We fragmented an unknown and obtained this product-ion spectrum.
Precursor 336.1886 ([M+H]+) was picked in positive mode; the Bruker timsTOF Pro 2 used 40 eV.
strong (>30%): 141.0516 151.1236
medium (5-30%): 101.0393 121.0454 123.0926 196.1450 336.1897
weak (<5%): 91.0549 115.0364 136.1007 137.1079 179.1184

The [M+H]+ assignment implies a neutral mass of 336.1886 - 1.0073 = 335.1813 Da.
10 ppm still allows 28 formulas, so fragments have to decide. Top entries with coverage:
C18H23F2N3O +1.2 ppm, 100%
C13H21N9O2 -1.5 ppm, 96%
C11H20F3N9 +5.8 ppm, 95%
Consensus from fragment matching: C18H23F2N3O (+1.2 ppm error, RDBE 8).
Product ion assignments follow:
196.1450 C10H18N3O+, loss of C8H6F2
179.1184 C10H15N2O+, loss of C8H9F2N
141.0516 C8H7F2+, loss of C10H17N3O
137.1079 C8H13N2+, loss of C10H11F2NO
121.0454 C8H6F+, loss of C10H18FN3O
Proposed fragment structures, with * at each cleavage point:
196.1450 *NC(=O)Cc1c(CC)nn(C)c1CC
179.1184 *C(=O)Cc1c(CC)nn(C)c1CC
141.0516 *C(C)c1cccc(F)c1F
137.1079 *c1c(CC)nn(C)c1CC
Best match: CCc1nn(C)c(CC)c1CC(=O)NC(C)c1cccc(F)c1F [C18H23F2N3O]
